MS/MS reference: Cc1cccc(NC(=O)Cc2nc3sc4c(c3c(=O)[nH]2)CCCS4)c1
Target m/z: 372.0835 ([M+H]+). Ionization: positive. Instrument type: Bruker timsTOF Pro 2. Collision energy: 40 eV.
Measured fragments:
strong (>30%): 237.0157
medium (5-30%): 195.0050 239.0118 265.0100
weak (<5%): 108.0811 162.0254 219.9889 236.9798
CCS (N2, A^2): 192.0
